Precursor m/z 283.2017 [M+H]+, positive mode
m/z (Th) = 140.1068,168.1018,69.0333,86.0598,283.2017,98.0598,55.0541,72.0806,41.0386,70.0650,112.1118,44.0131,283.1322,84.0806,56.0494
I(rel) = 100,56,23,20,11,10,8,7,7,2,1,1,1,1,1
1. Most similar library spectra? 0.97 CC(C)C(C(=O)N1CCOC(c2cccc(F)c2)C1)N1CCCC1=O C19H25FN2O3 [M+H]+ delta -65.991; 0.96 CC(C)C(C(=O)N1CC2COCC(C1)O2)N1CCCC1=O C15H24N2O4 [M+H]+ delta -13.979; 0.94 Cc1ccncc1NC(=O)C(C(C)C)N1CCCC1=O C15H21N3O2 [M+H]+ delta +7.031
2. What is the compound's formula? C15H26N2O3
3. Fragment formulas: 168.1018 C9H14NO2+; 140.1068 C8H14NO+; 69.0333 C4H5O+
4. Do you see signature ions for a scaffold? 72.0806 = valine immonium, 70.0650 = pyrrolinium (proline/pyrrolidine immonium)
5. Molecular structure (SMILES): CC(C)C(C(=O)NC1CCC(O)CC1)N1CCCC1=O
6. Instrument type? Orbitrap ID-X, MSn scans merged into one pseudo-MS2
7. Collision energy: merged NCE 15/20/40/60
